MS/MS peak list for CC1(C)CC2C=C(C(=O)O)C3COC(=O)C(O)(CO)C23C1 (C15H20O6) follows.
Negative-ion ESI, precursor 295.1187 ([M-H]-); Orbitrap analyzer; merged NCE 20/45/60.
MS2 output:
(72.9929, 54)
(103.0035, 34)
(133.0659, 20)
(137.0971, 267)
(147.1179, 188)
(153.0921, 21)
(161.0972, 24)
(177.1284, 23)
(189.1282, 97)
(203.1075, 38)
(221.1176, 89)
(233.1176, 25)
(251.1277, 130)
(265.1067, 81)
(295.1170, 1000)
